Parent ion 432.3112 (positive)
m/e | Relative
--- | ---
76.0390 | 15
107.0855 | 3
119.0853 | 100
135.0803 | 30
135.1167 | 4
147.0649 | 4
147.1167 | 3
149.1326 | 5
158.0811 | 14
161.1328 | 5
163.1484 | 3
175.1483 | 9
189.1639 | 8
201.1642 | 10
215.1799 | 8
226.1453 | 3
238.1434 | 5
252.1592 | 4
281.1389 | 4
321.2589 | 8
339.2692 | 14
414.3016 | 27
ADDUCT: [M+H-H2O]+
NEUTRAL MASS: 449.3141
CANDIDATE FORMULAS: C26H43NO5 (+0.8 ppm), C23H44FNO6 (-1.7 ppm), C19H40F5N5O (-1.8 ppm), C21H44ClN5O3 (+2.7 ppm); 15 CHNOPSFCl formulas within 5 ppm
FORMULA: C26H43NO5
RDBE: 6
NP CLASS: Terpenoids > Steroids > Cholane steroids
SMILES: CC(CCC(=O)NCC(=O)O)C1CCC2C3C(O)CC4CC(O)CCC4(C)C3CCC12C
REPORTED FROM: Homo sapiens
INSTRUMENT: Orbitrap ID-X
COLLISION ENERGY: 20% (normalized)
